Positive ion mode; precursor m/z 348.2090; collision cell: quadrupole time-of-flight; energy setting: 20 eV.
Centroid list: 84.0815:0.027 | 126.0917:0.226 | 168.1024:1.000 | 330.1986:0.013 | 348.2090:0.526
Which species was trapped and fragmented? [M+H]+. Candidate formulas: C12H26FN9S (+0.4 ppm), C19H26FN3O2 (+2.4 ppm), C16H30ClF4N (+4.1 ppm), C17H34NO2PS (-8.8 ppm); 28 CHNOPSFCl formulas within 10 ppm. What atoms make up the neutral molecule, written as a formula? C19H26FN3O2. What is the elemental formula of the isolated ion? C19H27FN3O2+. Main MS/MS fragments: 168.1024 C9H14NO2+, 126.0917 C7H12NO+. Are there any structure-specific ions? 84.0815 = tetrahydropyridinium (piperidine type). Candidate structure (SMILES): CC(=O)N1CCCCC1CC(=O)Nc1c(F)cccc1N1CCCC1.
